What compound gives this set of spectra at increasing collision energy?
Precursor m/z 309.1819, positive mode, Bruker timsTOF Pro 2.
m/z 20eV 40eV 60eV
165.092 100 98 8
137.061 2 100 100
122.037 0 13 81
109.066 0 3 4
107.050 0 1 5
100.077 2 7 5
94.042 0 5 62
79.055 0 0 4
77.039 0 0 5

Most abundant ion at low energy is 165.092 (C10H13O2+); at high energy it is 137.061 (C8H9O2+).
ADDUCT: [M+H]+
FORMULA: C16H24N2O4
SMILES: CC1OCCNC1C(=O)NCc1ccc(OC)c(OCC)c1
